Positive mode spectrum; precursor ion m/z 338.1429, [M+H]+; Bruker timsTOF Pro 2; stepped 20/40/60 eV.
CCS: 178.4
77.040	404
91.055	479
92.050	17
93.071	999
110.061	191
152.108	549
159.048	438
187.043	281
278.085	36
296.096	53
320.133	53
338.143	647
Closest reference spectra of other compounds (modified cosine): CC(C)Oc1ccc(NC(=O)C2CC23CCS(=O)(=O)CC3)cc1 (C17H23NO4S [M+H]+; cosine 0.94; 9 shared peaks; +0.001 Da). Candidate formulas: C17H23NO4S (+2.5 ppm), C13H23NO9 (-4.9 ppm), C17H24ClN3S (-6.9 ppm), C13H25FN3O2PS (-9.8 ppm); 50 CHNOPSFCl formulas within 10 ppm. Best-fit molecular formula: C17H23NO4S. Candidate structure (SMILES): CCCOc1ccccc1NC(=O)C1CC12CCS(=O)(=O)CC2. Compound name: 6,6-dioxo-N-(2-propoxyphenyl)-6lambda6-thiaspiro[2.5]octane-1-carboxamide.
